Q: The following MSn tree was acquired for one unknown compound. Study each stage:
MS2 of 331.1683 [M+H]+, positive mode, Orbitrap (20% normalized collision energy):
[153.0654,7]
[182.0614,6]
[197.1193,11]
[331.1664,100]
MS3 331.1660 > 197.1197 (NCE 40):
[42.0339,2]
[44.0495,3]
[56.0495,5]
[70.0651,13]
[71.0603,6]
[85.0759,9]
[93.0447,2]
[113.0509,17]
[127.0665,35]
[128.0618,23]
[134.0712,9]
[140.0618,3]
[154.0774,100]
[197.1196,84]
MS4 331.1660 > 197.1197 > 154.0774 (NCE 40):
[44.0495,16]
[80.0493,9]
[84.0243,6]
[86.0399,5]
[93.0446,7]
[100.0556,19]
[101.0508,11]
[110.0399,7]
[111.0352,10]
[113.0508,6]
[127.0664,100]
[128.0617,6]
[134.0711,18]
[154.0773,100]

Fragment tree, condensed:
C16H20FN6O+ -(C7H6N2O)-> C9H14FN4+ -(C2H5N)-> C7H9FN3+
{"formula": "C16H19FN6O", "smiles": "Cc1ncnc(N2CCN(C(=O)c3cc(C4CC4)[nH]n3)CC2)c1F"}
